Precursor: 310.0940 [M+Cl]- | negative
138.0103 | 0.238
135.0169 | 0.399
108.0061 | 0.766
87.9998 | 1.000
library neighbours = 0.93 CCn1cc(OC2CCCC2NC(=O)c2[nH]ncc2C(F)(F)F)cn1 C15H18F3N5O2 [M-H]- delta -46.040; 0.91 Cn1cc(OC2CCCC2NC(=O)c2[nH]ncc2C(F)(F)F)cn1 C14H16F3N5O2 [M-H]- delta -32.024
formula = C12H16F3N3O
precursor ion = C12H16ClF3N3O-
fragments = 138.0103 C5HFN3O-; 135.0169 C4H2F3N2-
smiles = CC(C)C1CC(NC(=O)c2[nH]ncc2C(F)(F)F)C1
instrument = Orbitrap ID-X
collision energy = NCE 60%
